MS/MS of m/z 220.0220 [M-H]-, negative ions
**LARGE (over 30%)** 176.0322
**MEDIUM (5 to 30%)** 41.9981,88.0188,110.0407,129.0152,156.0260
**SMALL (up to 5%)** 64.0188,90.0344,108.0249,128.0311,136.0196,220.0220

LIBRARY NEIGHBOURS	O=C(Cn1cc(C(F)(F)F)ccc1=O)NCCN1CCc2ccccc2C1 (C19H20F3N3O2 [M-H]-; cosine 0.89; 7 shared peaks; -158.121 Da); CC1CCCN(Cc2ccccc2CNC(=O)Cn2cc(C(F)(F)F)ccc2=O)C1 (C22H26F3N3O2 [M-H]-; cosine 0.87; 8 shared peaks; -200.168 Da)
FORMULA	C8H6F3NO3
SMILES	O=C(O)Cn1cc(C(F)(F)F)ccc1=O
INSTRUMENT	Orbitrap ID-X
COLLISION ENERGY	stepped or merged NCE 15/20/60
